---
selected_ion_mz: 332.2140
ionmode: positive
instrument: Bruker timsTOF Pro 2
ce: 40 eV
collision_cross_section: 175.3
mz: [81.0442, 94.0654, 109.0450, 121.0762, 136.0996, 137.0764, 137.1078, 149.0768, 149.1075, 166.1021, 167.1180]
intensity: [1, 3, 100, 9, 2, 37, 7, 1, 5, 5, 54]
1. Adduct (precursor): [M+H]+
2. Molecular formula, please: C19H26FN3O
3. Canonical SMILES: n1(CC)nccc1C1OCCC1CNC(C)Cc1ccc(F)cc1
